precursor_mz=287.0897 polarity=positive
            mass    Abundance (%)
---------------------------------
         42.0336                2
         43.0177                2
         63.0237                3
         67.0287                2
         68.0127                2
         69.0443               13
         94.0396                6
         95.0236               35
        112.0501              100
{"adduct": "[M+H]+", "formula": "C9H11FN6O4", "fragments": "112.0501 C4H6N3O+, 95.0236 C4H3N2O+, 94.0396 C4H4N3+, 69.0443 C3H5N2+, 63.0237 C2H4FO+", "name": "Azvudine", "smiles": "c1cn(C2OC(CO)(N=[N+]=[N-])C(O)C2F)c(=O)nc1N", "instrument": "Orbitrap ID-X", "collision_energy": "NCE 60"}
